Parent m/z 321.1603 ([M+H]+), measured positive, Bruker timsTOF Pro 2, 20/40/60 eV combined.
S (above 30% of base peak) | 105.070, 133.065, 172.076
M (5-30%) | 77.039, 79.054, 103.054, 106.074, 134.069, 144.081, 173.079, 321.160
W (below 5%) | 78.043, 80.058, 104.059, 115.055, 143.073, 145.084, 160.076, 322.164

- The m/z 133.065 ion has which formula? C9H9O+
- Product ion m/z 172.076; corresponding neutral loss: C9H11NO
- Write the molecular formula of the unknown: C20H20N2O2
- DBE: 12
- Detected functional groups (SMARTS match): amide, benzene ring, pyridine
- Structure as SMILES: Cc1cccc(C(=O)NCc2cc3ccccc3n(C)c2=O)c1C
- Which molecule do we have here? 2,3-dimethyl-N-[(1-methyl-2-oxo-1,2-dihydroquinolin-3-yl)methyl]benzamide
